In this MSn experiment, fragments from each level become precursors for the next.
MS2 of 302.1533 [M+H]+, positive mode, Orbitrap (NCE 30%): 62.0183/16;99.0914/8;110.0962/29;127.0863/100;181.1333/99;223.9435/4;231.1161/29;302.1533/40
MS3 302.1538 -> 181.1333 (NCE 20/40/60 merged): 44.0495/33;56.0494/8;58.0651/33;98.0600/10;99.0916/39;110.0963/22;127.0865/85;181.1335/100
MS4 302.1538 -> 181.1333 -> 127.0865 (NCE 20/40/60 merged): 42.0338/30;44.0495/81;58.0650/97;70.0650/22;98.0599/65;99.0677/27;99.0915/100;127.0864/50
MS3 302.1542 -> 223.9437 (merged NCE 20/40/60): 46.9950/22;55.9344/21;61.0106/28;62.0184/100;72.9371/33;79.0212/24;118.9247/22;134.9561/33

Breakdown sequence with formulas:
C13H24N3O3S+ -(C3H7NO2S)-> C10H17N2O+ -(C4H6)-> C6H11N2O+
FORMULA: C13H23N3O3S
SMILES: CN1CCC(N2CCC(NS(=O)(=O)C3CC3)CC2)C1=O
